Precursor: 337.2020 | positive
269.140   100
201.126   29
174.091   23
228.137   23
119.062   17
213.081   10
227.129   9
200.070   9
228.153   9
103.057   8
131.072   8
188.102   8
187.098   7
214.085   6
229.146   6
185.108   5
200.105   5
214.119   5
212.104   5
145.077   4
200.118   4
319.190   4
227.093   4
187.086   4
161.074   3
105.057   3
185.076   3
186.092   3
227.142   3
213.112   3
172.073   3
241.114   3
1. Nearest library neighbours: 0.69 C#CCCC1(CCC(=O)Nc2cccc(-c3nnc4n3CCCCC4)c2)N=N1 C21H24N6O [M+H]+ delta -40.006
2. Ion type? [M+H]+
3. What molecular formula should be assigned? C20H24N4O
4. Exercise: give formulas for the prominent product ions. 269.140 C15H17N4O+; 174.091 C11H12NO+; 119.062 C7H7N2+
5. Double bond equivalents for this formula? 11
6. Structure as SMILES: O=C(CC1C=CCC1)Nc1cccc(-c2nnc3n2CCCCC3)c1
7. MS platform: Bruker timsTOF Pro 2
8. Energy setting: 60 eV
9. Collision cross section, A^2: 189.0
